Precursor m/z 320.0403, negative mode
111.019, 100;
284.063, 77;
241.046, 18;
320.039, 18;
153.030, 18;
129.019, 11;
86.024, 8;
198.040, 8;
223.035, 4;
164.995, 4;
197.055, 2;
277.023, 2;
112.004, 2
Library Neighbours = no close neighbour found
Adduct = [M+Cl]-
Neutral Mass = 285.0709
Candidate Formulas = C9H11N5O6 (-0.1 ppm), C11H18Cl2FNO2 (+3.6 ppm), C11H21Cl2NOS (-4.2 ppm), C10H12FN5O2S (+4.6 ppm); 21 CHNOPSFCl formulas within 5 ppm
Formula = C9H11N5O6
Fragments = 284.063 C9H10N5O6-; 241.046 C9H9N2O6-; 111.019 C4H3N2O2-
Smiles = C(O)C1(N=[N+]=[N-])OC(n2ccc(=O)[nH]c2=O)C(O)C1O
Instrument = Orbitrap ID-X
Collision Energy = 15% (normalized)
